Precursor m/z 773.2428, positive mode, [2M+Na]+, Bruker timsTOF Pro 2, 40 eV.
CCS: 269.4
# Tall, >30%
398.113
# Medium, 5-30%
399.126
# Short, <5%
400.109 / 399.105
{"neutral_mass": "375.1253", "formula": "C18H21N3O4S"}
